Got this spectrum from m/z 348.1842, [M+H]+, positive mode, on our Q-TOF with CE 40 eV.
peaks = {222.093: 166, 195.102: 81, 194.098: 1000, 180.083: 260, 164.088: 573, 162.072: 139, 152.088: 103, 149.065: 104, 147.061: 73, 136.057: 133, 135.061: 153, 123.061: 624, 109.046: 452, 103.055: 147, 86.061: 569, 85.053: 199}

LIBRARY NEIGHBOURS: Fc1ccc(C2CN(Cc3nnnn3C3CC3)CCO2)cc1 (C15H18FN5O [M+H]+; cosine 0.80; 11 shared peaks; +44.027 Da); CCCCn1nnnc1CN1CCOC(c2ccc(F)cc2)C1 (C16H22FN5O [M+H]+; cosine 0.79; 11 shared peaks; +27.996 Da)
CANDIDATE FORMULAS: C14H23F2N5O3 (+0.1 ppm), C11H24F3N5O4 (-3.2 ppm), C17H22FN5O2 (+3.4 ppm), C18H31Cl2NO (-3.9 ppm); 37 CHNOPSFCl formulas within 10 ppm
FORMULA: C17H22FN5O2
FRAGMENTS: 194.098 C11H13FNO+; 164.088 C10H11FN+; 123.061 C8H8F+
SMILES: CC(C)(C)c1nnnn1CC(=O)N1CCOC(c2ccc(F)cc2)C1
